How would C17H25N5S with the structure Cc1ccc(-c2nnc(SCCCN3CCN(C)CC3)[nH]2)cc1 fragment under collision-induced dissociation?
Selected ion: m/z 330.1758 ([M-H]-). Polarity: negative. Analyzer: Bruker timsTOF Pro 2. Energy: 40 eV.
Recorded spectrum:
strong (>30%): 190.0451 [C9H8N3S-] 161.0295 189.0372 [C9H7N3S-]
weak (<5%): 330.1763 [C17H24N5S-] 158.0722 [C9H8N3-]
Ion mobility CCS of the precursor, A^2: 186.9
